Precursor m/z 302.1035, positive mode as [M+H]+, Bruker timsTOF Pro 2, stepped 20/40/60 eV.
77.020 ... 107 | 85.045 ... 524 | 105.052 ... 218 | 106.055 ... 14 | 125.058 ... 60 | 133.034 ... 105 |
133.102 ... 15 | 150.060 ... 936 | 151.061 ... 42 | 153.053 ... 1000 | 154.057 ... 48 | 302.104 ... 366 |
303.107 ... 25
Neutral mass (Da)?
301.0959
Molecular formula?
C11H18F3NO3S
Structure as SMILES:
CC1(NC(=O)CC(C)(C)C(F)(F)F)CCS(=O)(=O)C1
